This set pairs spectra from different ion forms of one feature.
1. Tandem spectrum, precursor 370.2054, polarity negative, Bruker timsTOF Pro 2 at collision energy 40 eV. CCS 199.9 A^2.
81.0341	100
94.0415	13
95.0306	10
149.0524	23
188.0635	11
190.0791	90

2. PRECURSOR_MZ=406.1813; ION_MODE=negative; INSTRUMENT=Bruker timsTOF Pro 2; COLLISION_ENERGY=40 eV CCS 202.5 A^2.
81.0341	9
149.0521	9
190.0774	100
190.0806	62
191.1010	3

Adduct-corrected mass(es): 371.2127 from 370.2054 as [M-H]-, 371.2119 from 406.1813 as [M+Cl]-.
Based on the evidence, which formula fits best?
C20H26FN5O
Major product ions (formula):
from the [M+Cl]- precursor, 190.0774 C10H9FN3-; 81.0341 C5H5O-
Structure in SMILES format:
C=C(C)CN1CCC(NC(=O)Nc2ccnn2Cc2ccc(F)cc2)CC1
